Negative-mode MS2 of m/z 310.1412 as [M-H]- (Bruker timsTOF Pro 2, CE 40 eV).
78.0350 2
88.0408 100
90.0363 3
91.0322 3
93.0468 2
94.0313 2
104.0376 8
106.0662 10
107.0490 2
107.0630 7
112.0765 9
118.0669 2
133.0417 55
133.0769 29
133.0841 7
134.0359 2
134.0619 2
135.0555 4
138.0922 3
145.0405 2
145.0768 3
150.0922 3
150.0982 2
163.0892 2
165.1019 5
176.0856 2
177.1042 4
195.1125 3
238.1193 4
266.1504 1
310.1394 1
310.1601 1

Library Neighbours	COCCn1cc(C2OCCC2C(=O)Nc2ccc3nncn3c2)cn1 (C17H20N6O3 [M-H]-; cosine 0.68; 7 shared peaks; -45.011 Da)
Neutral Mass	311.1481
Formula	C14H21N3O5
Fragments	133.0769 C8H9N2-, 133.0417 C7H5N2O-, 112.0765 C6H10NO-, 106.0662 C7H8N-, 88.0408 C3H6NO2-
Smiles	COCCn1cc(C2OCCC2C(=O)NC(C)C(=O)O)cn1
